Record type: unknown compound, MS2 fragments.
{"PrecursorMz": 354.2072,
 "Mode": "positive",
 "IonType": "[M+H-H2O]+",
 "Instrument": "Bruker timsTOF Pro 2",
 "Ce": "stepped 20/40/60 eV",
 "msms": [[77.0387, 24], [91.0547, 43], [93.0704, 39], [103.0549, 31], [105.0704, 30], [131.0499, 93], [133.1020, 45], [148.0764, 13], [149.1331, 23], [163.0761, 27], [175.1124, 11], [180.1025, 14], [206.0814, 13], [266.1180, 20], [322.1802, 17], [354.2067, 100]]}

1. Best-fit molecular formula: C22H29NO4
2. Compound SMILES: COC(=O)c1ccc(CCNC(=O)CC23CC4CC(CC(O)(C4)C2)C3)cc1
3. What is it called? methyl 4-{2-[2-(3-hydroxyadamantan-1-yl)acetamido]ethyl}benzoate
